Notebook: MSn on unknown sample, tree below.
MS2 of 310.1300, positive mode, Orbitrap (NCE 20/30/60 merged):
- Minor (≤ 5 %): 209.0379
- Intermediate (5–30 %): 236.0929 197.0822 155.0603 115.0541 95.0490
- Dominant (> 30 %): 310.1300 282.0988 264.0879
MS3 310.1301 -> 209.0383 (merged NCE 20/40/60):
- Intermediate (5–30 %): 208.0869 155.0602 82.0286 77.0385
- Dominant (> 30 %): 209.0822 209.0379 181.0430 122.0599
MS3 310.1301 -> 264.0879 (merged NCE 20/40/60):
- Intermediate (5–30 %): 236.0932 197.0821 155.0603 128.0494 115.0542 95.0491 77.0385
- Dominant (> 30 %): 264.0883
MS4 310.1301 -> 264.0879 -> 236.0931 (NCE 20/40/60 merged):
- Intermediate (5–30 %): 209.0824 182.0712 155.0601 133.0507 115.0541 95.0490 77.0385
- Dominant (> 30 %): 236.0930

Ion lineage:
C16H16N5O2+ -(C2H6O)-> C14H10N5O+ -(CO)-> C13H10N5+
PRECURSOR_TYPE: [M+H]+. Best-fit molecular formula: C16H15N5O2. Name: ethyl 5-amino-1-(6-phenyl-3-pyridazinyl)-1H-pyrazole-4-carboxylate. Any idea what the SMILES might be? CCOC(=O)c1cnn(-c2ccc(-c3ccccc3)nn2)c1N.
